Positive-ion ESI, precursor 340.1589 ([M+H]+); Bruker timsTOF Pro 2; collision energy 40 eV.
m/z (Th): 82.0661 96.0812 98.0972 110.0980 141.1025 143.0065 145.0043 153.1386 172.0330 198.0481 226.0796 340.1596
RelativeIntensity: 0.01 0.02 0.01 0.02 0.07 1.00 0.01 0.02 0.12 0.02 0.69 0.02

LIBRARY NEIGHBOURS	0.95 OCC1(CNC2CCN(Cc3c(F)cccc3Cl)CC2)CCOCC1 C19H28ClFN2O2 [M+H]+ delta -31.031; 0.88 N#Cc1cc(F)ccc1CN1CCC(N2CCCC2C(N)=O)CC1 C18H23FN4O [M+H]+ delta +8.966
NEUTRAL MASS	339.1514
FORMULA	C17H23ClFN3O
FRAGMENTS	226.0796 C12H14ClFN+, 172.0330 C8H8ClFN+, 143.0065 C7H5ClF+
NAME	1-{1-[(2-chloro-5-fluorophenyl)methyl]piperidin-4-yl}pyrrolidine-2-carboxamide
SMILES	C1CN(Cc2cc(F)ccc2Cl)CCC1N1CCCC1C(N)=O
